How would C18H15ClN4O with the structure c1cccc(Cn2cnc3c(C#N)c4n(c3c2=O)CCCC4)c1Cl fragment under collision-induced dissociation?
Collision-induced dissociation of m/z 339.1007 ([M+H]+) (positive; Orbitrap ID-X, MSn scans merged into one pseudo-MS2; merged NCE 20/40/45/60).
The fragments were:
{339.100, 34}
{125.015, 100}
{99.000, 16}
{90.046, 14}
{89.038, 30}
{72.984, 10}
{65.039, 4}
{63.023, 12}
